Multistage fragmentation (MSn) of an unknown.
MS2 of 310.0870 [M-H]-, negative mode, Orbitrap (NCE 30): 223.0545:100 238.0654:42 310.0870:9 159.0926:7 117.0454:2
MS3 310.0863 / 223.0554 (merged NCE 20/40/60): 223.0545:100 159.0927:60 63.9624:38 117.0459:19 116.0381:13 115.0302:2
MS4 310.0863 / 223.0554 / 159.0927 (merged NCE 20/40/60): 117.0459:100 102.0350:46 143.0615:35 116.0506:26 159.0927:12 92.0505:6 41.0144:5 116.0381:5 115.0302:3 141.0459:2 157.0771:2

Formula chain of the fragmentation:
C13H16N3O4S-, minus C3H5NO2 gives C10H11N2O2S-, minus O2S gives C10H11N2-
Elemental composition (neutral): C13H17N3O4S. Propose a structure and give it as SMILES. C(C)(C)n1ncc2cc(S(=O)(=O)NC(C)C(=O)O)ccc21.
